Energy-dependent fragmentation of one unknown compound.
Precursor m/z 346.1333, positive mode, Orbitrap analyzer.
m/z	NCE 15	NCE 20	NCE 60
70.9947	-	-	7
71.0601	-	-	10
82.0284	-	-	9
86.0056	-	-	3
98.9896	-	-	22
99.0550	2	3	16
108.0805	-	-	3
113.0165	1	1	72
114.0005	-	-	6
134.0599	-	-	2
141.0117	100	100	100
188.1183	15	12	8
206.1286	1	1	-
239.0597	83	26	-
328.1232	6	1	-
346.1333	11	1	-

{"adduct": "[M+H]+", "fragments": "239.0597 C9H11N4O2S+, 188.1183 C11H14N3+, 141.0117 C5H5N2OS+, 113.0165 C4H5N2S+, 99.0550 C4H7N2O+, 71.0601 C3H7N2+", "formula": "C16H19N5O2S", "smiles": "CC(CC(=O)Nc1ccccc1C)=NNC(=O)Cc1csc(N)n1"}
